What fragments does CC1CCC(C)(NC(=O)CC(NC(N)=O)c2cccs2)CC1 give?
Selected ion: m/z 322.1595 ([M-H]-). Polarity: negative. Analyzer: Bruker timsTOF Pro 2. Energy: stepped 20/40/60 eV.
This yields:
- STRONG: 262.1277 [C15H20NOS-] / 279.1538 [C15H23N2OS-]
- MEDIUM: 82.9964 [C4H3S-] / 109.0136 [C6H5S-] / 126.0378 [C6H8NS-] / 168.1415 [C10H18NO-]
- WEAK: 151.0096 [C7H5NOS-] / 263.1250 [C14H19N2OS-]
Ion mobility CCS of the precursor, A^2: 175.1
